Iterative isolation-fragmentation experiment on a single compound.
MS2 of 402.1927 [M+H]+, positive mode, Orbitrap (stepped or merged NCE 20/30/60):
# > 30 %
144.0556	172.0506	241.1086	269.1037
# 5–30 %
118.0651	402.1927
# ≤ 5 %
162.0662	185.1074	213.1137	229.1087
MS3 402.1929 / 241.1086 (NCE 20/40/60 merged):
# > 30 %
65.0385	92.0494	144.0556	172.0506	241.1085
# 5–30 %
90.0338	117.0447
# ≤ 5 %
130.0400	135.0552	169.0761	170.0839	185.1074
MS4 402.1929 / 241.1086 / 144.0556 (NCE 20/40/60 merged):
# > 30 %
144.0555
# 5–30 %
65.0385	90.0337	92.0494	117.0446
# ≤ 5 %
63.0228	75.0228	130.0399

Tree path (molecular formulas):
C23H24N5O2+, minus C10H11NO gives C13H13N4O+
{"formula": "C23H23N5O2", "smiles": "CCCc1nnc2c(=O)n(CC(=O)N3CCCc4ccccc43)c3ccccc3n12"}
